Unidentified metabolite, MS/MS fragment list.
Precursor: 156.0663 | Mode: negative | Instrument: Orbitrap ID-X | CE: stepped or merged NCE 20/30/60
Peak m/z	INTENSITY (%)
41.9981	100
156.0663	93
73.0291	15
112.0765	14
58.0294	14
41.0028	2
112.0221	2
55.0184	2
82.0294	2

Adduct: [M-H]-
Formula: C7H11NO3
Name: 2-(5-oxopyrrolidin-2-yl)propanoic acid
Smiles: O=C(O)C(C)C1CCC(=O)N1
